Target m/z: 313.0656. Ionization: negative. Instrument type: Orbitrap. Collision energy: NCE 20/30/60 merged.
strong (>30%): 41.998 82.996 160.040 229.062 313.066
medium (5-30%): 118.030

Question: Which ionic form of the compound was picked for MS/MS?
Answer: [M-H]-
Question: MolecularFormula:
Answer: C16H14N2O3S
Question: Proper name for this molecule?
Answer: N-(2-((2-oxo-2H-chromen-4-yl)amino)ethyl)thiophene-2-carboxamide
Question: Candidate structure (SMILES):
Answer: O=C(NCCNc1cc(=O)oc2ccccc12)c1cccs1
